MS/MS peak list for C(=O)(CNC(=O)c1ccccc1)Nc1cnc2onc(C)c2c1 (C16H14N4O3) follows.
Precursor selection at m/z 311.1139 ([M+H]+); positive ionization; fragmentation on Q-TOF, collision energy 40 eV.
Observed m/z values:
105.034/1.00 [C7H5O+]
77.039/0.37 [C6H5+]
162.066/0.08 [C8H8N3O+]
150.067/0.05 [C7H8N3O+]
109.039/0.02
81.045/0.02
